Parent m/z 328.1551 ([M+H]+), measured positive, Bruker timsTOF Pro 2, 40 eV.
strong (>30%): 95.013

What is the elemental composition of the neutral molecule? C19H21NO4. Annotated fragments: 95.013 C5H3O2+. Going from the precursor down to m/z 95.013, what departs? C14H19NO2. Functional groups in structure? ester; amide; benzene ring; furan. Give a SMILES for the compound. CCOC(=O)C(Cc1ccccc1)N(C(=O)c1ccoc1)C1CC1.
